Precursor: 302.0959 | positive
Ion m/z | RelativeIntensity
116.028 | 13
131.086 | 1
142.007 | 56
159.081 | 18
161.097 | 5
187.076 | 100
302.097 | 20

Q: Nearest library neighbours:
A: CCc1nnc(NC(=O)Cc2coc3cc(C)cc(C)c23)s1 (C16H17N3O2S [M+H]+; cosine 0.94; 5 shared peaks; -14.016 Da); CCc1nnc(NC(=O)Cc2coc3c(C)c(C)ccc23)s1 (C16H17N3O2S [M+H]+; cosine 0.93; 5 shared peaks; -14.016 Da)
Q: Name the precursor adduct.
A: [M+H]+
Q: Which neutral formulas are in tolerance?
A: C15H15N3O2S (+0.4 ppm), C9H21Cl2N5S (-2.8 ppm), C13H20NO3PS (-5.1 ppm), C8H15F3N5O2P (-9.7 ppm), C12H16ClF4NO (+9.9 ppm); 45 CHNOPSFCl formulas within 10 ppm
Q: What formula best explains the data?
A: C15H15N3O2S
Q: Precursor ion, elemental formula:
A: C15H16N3O2S+
Q: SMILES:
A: Cc1cc(C)c2c(CC(=O)Nc3nnc(C)s3)coc2c1
Q: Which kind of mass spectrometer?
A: Bruker timsTOF Pro 2
Q: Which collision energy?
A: 20 eV
Q: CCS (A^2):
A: 168.9
